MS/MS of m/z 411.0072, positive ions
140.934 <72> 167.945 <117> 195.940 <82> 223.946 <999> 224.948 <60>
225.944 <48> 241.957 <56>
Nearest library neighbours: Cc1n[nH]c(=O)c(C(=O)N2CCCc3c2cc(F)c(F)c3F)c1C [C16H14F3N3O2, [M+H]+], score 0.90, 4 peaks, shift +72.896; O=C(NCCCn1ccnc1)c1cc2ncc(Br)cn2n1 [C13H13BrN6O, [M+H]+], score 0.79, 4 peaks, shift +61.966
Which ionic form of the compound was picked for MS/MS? [M+H]+
What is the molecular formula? C16H10BrF3N4O
Molecular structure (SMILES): O=C(c1cc(Br)cc2nn[nH]c12)N1CCc2c1cccc2C(F)(F)F
MS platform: Bruker timsTOF Pro 2
Collision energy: 40 eV
Collision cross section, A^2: 181.6
